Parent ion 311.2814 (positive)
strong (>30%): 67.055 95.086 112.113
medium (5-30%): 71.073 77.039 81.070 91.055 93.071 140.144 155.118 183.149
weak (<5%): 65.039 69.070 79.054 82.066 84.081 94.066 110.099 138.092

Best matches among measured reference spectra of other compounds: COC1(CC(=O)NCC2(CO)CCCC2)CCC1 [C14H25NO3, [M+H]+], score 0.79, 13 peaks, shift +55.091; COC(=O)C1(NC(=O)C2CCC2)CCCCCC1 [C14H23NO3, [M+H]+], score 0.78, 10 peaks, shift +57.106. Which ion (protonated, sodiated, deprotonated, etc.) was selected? [M+H]+. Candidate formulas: C17H34N4O (+2.8 ppm), C10H31FN10 (+7.7 ppm). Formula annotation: C17H34N4O. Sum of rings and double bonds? 3. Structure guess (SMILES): CN(C)CC1(CNC(=O)NC2CCC(N(C)C)C2)CCCC1. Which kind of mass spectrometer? Bruker timsTOF Pro 2. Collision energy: 60 eV. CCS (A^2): 179.1.
